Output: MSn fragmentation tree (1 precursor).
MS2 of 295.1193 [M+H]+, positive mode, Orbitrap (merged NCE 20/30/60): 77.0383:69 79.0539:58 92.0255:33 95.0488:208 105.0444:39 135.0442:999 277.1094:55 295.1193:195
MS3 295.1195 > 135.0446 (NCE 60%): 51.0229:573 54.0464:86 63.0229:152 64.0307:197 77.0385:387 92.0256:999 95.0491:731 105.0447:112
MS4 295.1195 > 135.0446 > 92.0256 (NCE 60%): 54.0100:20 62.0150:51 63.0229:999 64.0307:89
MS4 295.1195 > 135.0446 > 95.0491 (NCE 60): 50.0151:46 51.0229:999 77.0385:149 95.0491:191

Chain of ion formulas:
C16H15N4O2+ -(C8H8N4)-> C8H7O2+ -(C2H3O)-> C6H4O+
C16H15N4O2+ -(C8H8N4)-> C8H7O2+ -(C2O)-> C6H7O+
- Identify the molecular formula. C16H14N4O2
- Inferred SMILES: COc1ccccc1C(=O)Nc1cn[nH]c1-c1ccccn1
